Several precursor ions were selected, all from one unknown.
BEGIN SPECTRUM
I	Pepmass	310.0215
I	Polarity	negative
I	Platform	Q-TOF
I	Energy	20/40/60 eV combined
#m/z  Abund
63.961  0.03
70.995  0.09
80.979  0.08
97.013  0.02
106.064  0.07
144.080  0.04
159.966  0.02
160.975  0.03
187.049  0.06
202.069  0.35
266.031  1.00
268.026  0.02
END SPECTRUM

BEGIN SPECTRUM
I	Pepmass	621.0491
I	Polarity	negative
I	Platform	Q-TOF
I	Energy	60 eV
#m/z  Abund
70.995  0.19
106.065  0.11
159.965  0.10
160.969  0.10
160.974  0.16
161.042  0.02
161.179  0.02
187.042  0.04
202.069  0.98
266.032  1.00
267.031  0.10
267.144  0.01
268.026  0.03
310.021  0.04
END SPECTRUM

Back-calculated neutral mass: 311.0288 from 310.0215 as [M-H]-, 311.0282 from 621.0491 as [2M-H]-.
Identify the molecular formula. C13H13NO4S2. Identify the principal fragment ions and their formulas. from the [M-H]- precursor, 266.031 C12H12NO2S2-; 160.975 C5H5O2S2-; 106.064 C7H8N-; 80.979 C4HS-. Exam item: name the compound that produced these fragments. 3-methyl-5-[(2-methylphenyl)sulfamoyl]thiophene-2-carboxylic acid. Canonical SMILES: Cc1ccccc1NS(=O)(=O)c1cc(C)c(C(=O)O)s1.
